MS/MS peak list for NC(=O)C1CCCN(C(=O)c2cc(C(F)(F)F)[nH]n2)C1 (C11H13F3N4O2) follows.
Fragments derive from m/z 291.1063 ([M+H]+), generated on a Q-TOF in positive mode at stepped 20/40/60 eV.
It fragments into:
strong (>30%): 112.0763 163.0122 246.0862 274.0801
medium (5-30%): 84.0811 87.0044 114.9996 143.0058 291.1073
weak (<5%): 181.0223
